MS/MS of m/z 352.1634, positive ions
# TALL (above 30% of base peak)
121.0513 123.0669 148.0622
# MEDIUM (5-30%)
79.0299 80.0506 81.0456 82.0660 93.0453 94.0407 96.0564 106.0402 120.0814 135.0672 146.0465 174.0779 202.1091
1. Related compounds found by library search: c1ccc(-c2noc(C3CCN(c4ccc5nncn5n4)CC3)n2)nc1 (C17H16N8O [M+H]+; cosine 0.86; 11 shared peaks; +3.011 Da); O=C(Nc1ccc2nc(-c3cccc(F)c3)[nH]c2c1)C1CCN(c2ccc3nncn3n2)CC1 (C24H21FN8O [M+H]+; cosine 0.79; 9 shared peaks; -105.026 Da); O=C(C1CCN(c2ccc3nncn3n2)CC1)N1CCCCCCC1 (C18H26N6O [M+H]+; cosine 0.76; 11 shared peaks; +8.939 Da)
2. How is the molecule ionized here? [M+H]+
3. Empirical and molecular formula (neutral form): C16H17N9O
4. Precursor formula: C16H18N9O+
5. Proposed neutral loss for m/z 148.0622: C10H12N4O
6. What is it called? 4-[3-(1-methyl-1H-pyrazol-3-yl)-1,2,4-oxadiazol-5-yl]-1-{[1,2,4]triazolo[4,3-b]pyridazin-6-yl}piperidine
7. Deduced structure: Cn1ccc(-c2noc(C3CCN(c4ccc5nncn5n4)CC3)n2)n1
8. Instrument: Bruker timsTOF Pro 2
9. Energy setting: 60 eV
10. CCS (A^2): 174.0
